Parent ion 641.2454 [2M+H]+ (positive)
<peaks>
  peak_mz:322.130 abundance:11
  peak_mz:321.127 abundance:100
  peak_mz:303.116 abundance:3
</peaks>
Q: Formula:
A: C16H20N2O3S
Q: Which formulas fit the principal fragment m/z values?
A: 321.127 C16H21N2O3S+
Q: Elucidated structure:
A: CN(CC(C)(CO)CO)C(=O)c1ccc(-c2cccnc2)s1
Q: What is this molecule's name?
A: N-[3-hydroxy-2-(hydroxymethyl)-2-methylpropyl]-N-methyl-5-(pyridin-3-yl)thiophene-2-carboxamide
Q: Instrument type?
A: Bruker timsTOF Pro 2
Q: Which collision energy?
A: 20 eV
Q: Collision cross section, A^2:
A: 236.8
